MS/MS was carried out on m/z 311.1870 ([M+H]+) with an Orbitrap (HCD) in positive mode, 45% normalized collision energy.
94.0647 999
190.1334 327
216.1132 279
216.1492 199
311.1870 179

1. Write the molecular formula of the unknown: C18H22N4O
2. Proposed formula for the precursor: C18H23N4O+
3. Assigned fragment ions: 216.1132 C12H14N3O+; 190.1334 C11H16N3+; 94.0647 C6H8N+
4. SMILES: CC(C)Cc1nc2ccc(NC(=O)C(C)n3cccc3)cc2[nH]1
